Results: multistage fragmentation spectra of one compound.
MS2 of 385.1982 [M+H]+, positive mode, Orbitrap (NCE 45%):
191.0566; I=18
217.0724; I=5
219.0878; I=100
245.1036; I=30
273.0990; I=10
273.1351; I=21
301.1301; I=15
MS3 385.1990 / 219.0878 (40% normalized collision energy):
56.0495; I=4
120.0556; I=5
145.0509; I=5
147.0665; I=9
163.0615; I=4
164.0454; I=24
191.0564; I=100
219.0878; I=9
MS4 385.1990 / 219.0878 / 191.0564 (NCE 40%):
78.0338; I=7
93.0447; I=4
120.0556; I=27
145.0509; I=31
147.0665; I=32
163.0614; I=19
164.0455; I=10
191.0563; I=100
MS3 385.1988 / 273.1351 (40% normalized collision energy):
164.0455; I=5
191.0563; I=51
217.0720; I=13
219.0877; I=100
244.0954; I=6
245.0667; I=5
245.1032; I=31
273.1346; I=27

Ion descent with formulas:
C19H25N6O3+, minus C9H14N2O gives C10H11N4O2+, minus C2H4 gives C8H7N4O2+
C19H25N6O3+, minus C5H8N2O gives C14H17N4O2+
- Proposed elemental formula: C19H24N6O3
- Compound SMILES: CCn1c(N2CCC(c3nc(C(C)C)no3)CC2)nc2cc(C(=O)O)cnc21
- Chemical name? 3-ethyl-2-{4-[3-(propan-2-yl)-1,2,4-oxadiazol-5-yl]piperidin-1-yl}-3H-imidazo[4,5-b]pyridine-6-carboxylic acid
